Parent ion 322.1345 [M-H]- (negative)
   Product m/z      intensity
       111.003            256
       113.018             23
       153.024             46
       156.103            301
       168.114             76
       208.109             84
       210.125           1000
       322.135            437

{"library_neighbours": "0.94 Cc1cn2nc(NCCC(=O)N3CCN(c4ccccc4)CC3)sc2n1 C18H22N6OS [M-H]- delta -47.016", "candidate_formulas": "C14H21N5O2S (+0.6 ppm), C12H26N3O3PS (-4.6 ppm), C19H18FN3O (-5.0 ppm), C13H23ClF5N (-6.6 ppm), C21H22ClN (-7.1 ppm); 35 CHNOPSFCl formulas within 10 ppm", "formula": "C14H21N5O2S", "fragments": "156.103 C8H14NO2-, 153.024 C5H5N4S-", "smiles": "Cc1cn2nc(NCCC(=O)N3CC(C)OC(C)C3)sc2n1", "instrument": "Bruker timsTOF Pro 2", "collision_energy": "20 eV", "ccs": "177.4"}
